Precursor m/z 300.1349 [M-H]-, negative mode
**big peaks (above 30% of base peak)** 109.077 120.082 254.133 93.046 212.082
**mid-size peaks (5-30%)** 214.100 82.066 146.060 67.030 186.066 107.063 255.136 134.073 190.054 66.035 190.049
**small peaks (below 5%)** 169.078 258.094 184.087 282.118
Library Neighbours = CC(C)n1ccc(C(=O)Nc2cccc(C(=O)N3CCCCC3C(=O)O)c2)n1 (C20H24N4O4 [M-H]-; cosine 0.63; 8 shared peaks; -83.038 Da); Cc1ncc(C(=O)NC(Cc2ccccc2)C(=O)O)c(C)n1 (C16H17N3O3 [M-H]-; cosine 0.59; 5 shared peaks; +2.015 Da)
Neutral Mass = 301.1426
Candidate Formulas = C12H23F3NO2P (+1.1 ppm), C16H19N3O3 (-1.5 ppm), C11H22F3N3OS (-4.6 ppm), C14H16FN7 (-9.8 ppm); 29 CHNOPSFCl formulas within 10 ppm
Formula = C16H19N3O3
Precursor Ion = C16H18N3O3-
Fragments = 214.100 C12H12N3O-; 212.082 C12H10N3O-; 186.066 C10H8N3O-; 146.060 C9H8NO-; 120.082 C8H10N-; 109.077 C6H9N2-; 93.046 C5H5N2-; 67.030 C3H3N2-
Smiles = CC(C)n1ccc(C(=O)Nc2cccc(CCC(=O)O)c2)n1
Instrument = Bruker timsTOF Pro 2
Collision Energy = 40 eV
Ccs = 172.5
